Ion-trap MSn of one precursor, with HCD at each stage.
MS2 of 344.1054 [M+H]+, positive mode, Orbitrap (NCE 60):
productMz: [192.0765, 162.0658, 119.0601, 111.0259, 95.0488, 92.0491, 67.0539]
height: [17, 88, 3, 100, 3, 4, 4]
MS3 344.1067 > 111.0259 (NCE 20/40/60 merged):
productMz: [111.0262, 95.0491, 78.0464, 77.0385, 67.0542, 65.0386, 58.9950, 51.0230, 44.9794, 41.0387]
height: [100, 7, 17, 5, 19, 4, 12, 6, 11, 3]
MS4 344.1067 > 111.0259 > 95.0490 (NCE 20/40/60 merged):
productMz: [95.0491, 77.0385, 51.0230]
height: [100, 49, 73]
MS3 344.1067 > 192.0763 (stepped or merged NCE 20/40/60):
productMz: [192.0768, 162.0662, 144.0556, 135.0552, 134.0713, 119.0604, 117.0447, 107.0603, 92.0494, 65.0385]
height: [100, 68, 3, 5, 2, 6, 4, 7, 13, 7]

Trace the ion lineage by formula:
C17H18N3O3S+ -(C11H11N3O3)-> C6H7S+
C17H18N3O3S+ -(C8H8OS)-> C9H10N3O2+
{"formula": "C17H17N3O3S", "smiles": "Cc1ccc(CCc2nc(-c3cc4c([nH]c3=O)CCOC4)no2)s1"}
